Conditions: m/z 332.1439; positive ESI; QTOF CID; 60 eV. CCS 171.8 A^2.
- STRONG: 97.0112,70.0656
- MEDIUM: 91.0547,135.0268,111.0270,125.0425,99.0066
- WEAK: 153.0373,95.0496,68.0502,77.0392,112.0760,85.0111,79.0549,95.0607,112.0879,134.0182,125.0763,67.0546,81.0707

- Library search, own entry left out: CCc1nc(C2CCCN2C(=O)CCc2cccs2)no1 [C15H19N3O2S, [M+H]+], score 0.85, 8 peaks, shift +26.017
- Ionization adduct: [M+H]+
- Neutral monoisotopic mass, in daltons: 331.1354
- Possible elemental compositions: C12H24F2NO5P (+1.8 ppm), C17H21N3O2S (+3.6 ppm), C12H26ClNO7 (-9.5 ppm); 52 CHNOPSFCl formulas within 10 ppm
- Anyone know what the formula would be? C17H21N3O2S
- Assign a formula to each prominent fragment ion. 135.0268 C8H7S+; 97.0112 C5H5S+; 70.0656 C4H8N+
- What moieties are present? amide; pyrrolidine; thiophene
- Which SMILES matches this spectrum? O=C(CCCc1cccs1)N1CCCC1c1noc(C2CC2)n1
